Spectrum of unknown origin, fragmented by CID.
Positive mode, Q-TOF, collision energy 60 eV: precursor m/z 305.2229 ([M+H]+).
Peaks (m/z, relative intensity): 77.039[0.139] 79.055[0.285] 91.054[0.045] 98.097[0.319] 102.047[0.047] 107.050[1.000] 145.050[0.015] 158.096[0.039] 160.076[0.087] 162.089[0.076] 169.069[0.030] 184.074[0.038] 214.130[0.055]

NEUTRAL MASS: 304.2151
PRECURSOR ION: C18H29N2O2+
FRAGMENTS: 160.076 C10H10NO+, 158.096 C11H12N+, 107.050 C7H7O+, 102.047 C8H6+, 98.097 C6H12N+, 91.054 C7H7+, 79.055 C6H7+, 77.039 C6H5+
DIAGNOSTIC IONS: 91.054 = benzyl/tropylium; 77.039 = phenyl
FORMULA: C18H28N2O2
RDBE: 6
GROUPS: amide, secondary amine, benzene ring, piperidine
SMILES: CNCC1CCCN(C(=O)Cc2ccccc2OC(C)C)C1
